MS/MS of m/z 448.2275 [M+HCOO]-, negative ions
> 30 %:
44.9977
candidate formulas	C22H33N3O2S (-0.1 ppm), C17H36F3N3S2 (-2.4 ppm), C11H30FN9O6 (-2.5 ppm); 36 CHNOPSFCl formulas within 5 ppm
formula	C22H33N3O2S
smiles	CN1CCC(CCNC(=O)C2CCc3sc(C(=O)N4CCCC4)cc3C2)CC1
instrument	Orbitrap ID-X
collision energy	NCE 20
